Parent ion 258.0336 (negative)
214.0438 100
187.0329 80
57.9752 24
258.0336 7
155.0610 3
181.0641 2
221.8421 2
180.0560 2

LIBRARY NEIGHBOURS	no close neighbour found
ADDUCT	[M-H]-
FORMULA	C12H9N3O2S
FRAGMENTS	214.0438 C11H8N3S-
SMILES	C(C(=O)[O-])[n+]1c(-c2cscn2)[nH]c2ccccc21
INSTRUMENT	Orbitrap ID-X
COLLISION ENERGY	NCE 20%
